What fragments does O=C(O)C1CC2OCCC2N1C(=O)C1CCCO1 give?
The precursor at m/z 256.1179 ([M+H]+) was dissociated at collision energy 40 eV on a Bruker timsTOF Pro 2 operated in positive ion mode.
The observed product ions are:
big peaks [30-100%]: [94.066 [C6H8N+],112.076 [C6H10NO+]]
mid-size peaks [5-30%]: [71.050 [C4H7O+],158.082 [C7H12NO3+]]
small peaks [0-5%]: [95.050 [C6H7O+]]
